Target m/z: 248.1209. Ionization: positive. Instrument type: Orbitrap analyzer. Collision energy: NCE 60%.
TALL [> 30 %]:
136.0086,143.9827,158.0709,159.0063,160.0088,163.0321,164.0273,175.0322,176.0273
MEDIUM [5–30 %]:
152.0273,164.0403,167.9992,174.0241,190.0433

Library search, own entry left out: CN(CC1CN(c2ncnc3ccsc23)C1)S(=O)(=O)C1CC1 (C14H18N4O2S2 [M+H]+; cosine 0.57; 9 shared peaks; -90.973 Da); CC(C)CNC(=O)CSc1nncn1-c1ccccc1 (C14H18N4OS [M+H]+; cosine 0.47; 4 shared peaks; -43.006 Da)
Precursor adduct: [M+H-H2O]+
Exact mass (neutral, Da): 265.1249
Provide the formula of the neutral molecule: C13H19N3OS
Which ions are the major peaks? 175.0322 C9H7N2S+, 164.0273 C7H6N3S+, 163.0321 C8H7N2S+, 160.0088 C8H4N2S+, 136.0086 C6H4N2S+
Report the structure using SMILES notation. n1cnc2ccsc2c1NCC(O)CC(C)(C)C
